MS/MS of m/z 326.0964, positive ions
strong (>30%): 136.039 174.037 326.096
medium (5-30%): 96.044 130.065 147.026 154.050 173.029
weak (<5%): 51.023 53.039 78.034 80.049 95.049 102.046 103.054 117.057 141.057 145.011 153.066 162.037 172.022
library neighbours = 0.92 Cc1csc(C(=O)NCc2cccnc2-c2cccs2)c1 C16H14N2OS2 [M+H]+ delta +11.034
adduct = [M+H]+
candidate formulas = C25H11N (-0.1 ppm), C17H15N3O2S (+1.9 ppm), C7H19ClF2N5O3P (+2.8 ppm), C15H17FNO4P (+3.7 ppm); 33 CHNOPSFCl formulas within 5 ppm
formula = C17H15N3O2S
fragments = 174.037 C10H8NS+; 173.029 C10H7NS+; 136.039 C7H6NO2+; 96.044 C5H6NO+; 80.049 C5H6N+
groups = amide; methoxy; pyridine; thiophene
smiles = c1(C(=O)NCc2cccnc2-c2ccsc2)cccnc1OC
instrument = Orbitrap ID-X, MSn scans merged into one pseudo-MS2
collision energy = stepped or merged NCE 20/30/40/45/60
